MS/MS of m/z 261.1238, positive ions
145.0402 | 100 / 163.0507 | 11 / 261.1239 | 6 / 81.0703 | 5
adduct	[M+H]+
formula	C14H16N2O3
fragments	163.0507 C8H7N2O2+, 145.0402 C8H5N2O+, 81.0703 C6H9+
smiles	O=C(OCC1CCCOC1)c1cccc2[nH]ncc12
name	(oxan-3-yl)methyl 1H-indazole-4-carboxylate
instrument	Bruker timsTOF Pro 2
collision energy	20 eV
ccs	166.2
